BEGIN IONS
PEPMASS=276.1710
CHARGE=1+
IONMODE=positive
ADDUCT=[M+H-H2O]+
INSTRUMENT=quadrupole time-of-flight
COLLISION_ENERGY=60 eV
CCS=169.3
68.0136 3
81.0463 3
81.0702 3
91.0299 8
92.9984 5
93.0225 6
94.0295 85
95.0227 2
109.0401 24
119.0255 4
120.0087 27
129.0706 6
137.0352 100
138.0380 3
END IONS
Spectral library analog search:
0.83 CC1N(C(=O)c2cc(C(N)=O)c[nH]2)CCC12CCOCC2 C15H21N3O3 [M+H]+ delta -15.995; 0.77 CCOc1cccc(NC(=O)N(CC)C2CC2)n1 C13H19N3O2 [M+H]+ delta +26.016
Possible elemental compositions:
C15H23N3O3 (+1.2 ppm), C9H24N7O2P (+4.7 ppm), C8H20FN9O2 (+6.4 ppm), C13H22F3N3O (+9.5 ppm); 13 CHNOPSFCl formulas within 10 ppm
Empirical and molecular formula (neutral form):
C15H23N3O3
Major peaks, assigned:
137.0352 C6H5N2O2+, 120.0087 C6H2NO2+, 109.0401 C5H5N2O+, 94.0295 C5H4NO+, 91.0299 C5H3N2+
Enter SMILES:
CC(C)(CNC(=O)c1cc(C(N)=O)c[nH]1)C1(O)CCCC1
Name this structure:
N2-[2-(1-hydroxycyclopentyl)-2-methylpropyl]-1H-pyrrole-2,4-dicarboxamide
